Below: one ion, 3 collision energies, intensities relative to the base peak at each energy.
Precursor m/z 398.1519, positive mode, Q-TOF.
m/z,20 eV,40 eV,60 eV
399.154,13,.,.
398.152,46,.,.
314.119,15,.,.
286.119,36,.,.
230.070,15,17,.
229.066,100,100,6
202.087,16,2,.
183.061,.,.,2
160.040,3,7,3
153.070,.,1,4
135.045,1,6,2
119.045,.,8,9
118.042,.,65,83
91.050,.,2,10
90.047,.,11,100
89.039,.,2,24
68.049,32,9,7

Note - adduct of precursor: [M+H]+. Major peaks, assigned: 314.119 C18H17FNO3+; 286.119 C15H16N3O3+; 229.066 C14H10FO2+; 89.039 C7H5+; 68.049 C4H6N+. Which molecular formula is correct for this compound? C21H20FN3O4. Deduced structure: Cc1nnc(C2CC(O)CN2C(=O)c2cccc(COc3cccc(F)c3)c2)o1.
